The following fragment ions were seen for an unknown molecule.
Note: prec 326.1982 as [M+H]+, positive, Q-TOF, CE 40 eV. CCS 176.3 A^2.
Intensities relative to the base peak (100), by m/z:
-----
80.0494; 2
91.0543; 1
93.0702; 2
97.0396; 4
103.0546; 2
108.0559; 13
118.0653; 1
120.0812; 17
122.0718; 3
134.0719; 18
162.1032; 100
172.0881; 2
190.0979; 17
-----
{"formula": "C18H23N5O", "groups": "amide; aniline nitrogen; piperidine; pyrrolidine; pyrimidine", "smiles": "O=C(C1CCCN(c2ncccn2)C1)N1CCCC1c1ccc[nH]1"}
